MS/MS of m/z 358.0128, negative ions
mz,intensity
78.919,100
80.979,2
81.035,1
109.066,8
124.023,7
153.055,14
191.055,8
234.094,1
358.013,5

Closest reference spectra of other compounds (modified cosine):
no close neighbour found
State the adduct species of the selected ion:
[M-H]-
Anyone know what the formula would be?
C14H18BrNO3S
Note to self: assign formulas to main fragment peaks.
153.055 C8H9O3-, 124.023 C6H6NS-, 109.066 C7H9O-, 78.919 Br-
Precursor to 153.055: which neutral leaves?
C6H8BrNS
Canonical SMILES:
CN(Cc1csc(Br)c1)C(=O)C1CCCC(C(=O)O)C1
Instrument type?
Bruker timsTOF Pro 2
Energy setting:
40 eV
CCS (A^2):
180.4
